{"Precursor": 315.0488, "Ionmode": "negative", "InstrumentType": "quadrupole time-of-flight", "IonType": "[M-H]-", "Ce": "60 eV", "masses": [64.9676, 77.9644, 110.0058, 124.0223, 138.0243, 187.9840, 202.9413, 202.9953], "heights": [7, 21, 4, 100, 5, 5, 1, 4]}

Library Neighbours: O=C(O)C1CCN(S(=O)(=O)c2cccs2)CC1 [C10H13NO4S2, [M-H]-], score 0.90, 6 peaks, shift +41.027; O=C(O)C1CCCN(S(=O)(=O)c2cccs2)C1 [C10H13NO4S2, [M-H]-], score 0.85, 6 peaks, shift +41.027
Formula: C12H16N2O4S2
Rdbe: 6
Groups: carboxylic acid, sulfonamide, piperidine, thiazole
Smiles: O=C(O)C1CCCN(S(=O)(=O)c2cnc(C3CC3)s2)C1
